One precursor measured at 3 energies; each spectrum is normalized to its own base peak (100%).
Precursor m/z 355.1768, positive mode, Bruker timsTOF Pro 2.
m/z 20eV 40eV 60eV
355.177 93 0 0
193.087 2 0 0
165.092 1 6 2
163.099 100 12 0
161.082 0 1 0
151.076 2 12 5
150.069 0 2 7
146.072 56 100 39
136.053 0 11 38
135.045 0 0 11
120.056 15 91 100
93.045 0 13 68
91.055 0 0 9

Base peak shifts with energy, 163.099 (C8H11N4+) first, then 120.056 (C6H6N3+) at the top of the ramp.
Give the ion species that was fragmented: [M+H]+
Molecular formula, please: C19H22N4O3
Elucidated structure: COc1cccc(CCC(=O)NC(C)c2nnc3ccccn23)c1OC
